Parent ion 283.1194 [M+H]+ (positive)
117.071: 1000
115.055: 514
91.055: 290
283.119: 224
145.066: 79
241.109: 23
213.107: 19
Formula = C15H14N4O2
Fragments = 117.071 C9H9+; 115.055 C9H7+; 91.055 C7H7+
Groups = benzene ring
Smiles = Cc1nc(Cc2noc(C3(c4ccccc4)CC3)n2)no1
Instrument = Bruker timsTOF Pro 2
Collision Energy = stepped 20/40/60 eV
Ccs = 161.3
